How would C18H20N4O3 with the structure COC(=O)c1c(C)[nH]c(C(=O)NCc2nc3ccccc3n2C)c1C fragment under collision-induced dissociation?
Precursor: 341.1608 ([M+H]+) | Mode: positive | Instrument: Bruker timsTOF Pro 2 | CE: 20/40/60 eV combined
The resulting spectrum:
145.077 (100)
162.103 (55)
188.083 (23)
180.066 (18)
341.161 (8)
120.045 (6)
148.040 (4)
92.050 (3)
